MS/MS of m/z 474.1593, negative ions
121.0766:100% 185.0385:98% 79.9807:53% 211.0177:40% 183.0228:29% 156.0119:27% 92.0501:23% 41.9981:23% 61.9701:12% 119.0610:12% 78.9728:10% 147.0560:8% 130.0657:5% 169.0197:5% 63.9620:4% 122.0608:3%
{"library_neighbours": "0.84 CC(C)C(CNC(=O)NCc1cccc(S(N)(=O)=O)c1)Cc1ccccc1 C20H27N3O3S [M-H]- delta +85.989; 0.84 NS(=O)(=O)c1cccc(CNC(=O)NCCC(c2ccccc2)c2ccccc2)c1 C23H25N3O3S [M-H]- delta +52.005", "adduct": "[M-H]-", "neutral_mass": "475.1678", "formula": "C25H25N5O3S", "precursor_ion": "C25H24N5O3S-", "fragments": "211.0177 C8H7N2O3S-, 185.0385 C7H9N2O2S-, 183.0228 C7H7N2O2S-, 121.0766 C7H9N2-, 79.9807 H2NO2S-", "diagnostic_ions": "41.9981 = cyanate", "groups": "sulfonamide; urea; benzene ring; pyrazole", "smiles": "NS(=O)(=O)c1cccc(CNC(=O)NCc2cn(Cc3ccccc3)nc2-c2ccccc2)c1", "instrument": "Orbitrap ID-X", "collision_energy": "60% (normalized)"}
